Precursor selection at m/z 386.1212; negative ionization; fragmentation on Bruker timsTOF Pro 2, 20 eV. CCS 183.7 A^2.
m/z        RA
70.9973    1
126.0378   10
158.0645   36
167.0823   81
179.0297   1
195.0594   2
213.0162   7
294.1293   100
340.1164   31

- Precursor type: [M+HCOO]-
- Deduce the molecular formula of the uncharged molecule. C15H23N3O2S2
- Identify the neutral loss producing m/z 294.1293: C2H4O2S
- Any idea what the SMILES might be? CCc1nc(C)c(C(=O)N2CSCC2C(=O)NC(C)CC)s1
